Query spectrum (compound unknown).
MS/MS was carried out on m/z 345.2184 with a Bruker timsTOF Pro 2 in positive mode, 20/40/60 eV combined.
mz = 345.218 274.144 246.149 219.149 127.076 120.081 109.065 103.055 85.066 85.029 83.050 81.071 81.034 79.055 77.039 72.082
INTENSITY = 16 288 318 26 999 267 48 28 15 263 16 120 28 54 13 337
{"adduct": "[M+H]+", "neutral_mass": "344.2100", "precursor_ion": "C20H29N2O3+", "fragments": "274.144 C16H20NO3+; 246.149 C15H20NO2+; 127.076 C7H11O2+; 120.081 C8H10N+; 72.082 C4H10N+", "neutral_losses": "C4H9N (pyrrolidine) to 274.144", "diagnostic_ions": "120.081 = phenylalanine immonium", "formula": "C20H28N2O3", "rdbe": "8", "groups": "amide, benzene ring, pyrrolidine", "smiles": "O=C(CCC1CCCO1)NC(Cc1ccccc1)C(=O)N1CCCC1", "name": "N-[1-oxo-3-phenyl-1-(pyrrolidin-1-yl)propan-2-yl]-3-(oxolan-2-yl)propanamide"}
